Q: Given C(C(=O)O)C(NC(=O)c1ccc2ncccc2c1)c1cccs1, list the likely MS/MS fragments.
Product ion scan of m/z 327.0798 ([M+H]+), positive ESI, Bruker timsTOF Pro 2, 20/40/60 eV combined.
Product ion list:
<peaks>
173.0716=100 "C10H9N2O+"
327.0802=95 "C17H15N2O3S+"
129.0578=35 "C9H7N+"
130.0652=32 "C9H8N+"
267.0587=13 "C15H11N2OS+"
128.0498=12 "C9H6N+"
155.0614=7 "C10H7N2+"
199.0865=7 "C12H11N2O+"
</peaks>
Ion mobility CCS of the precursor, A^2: 182.0
